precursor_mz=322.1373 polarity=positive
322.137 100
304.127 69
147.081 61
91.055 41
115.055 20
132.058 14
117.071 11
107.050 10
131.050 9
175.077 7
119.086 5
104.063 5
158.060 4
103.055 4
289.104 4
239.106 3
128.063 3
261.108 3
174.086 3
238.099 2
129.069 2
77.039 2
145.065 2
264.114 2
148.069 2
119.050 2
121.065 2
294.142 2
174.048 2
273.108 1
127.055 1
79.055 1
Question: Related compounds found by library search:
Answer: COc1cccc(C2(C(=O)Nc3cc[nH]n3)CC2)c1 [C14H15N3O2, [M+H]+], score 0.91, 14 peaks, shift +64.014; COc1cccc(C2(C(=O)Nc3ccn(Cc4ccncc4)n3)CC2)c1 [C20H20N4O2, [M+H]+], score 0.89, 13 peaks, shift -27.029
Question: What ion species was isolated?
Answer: [M+H]+
Question: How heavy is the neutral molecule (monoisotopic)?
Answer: 321.1289
Question: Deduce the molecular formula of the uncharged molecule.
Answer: C16H17F2N3O2
Question: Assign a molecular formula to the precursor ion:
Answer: C16H18F2N3O2+
Question: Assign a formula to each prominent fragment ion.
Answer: 304.127 C16H16F2N3O+; 289.104 C15H13F2N3O+; 175.077 C11H11O2+; 158.060 C10H8NO+; 103.055 C8H7+
Question: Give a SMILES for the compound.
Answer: COc1cccc(C2(C(=O)Nc3ccn(CC(F)F)n3)CC2)c1
Question: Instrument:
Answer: Bruker timsTOF Pro 2
Question: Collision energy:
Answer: 20/40/60 eV combined
Question: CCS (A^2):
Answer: 176.1
